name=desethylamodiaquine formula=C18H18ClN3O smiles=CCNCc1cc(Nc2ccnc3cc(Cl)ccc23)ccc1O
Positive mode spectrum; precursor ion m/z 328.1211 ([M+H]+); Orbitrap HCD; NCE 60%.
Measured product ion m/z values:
m/z = 167.073,177.034,179.038,188.027,201.034,202.042,219.092,220.100,228.058,238.042,240.045,248.095,253.053,254.061,255.069,283.064
intensity = 0.08,0.11,0.07,0.10,0.05,0.10,0.17,0.12,0.10,0.10,0.07,0.05,0.06,0.05,0.39,1.00
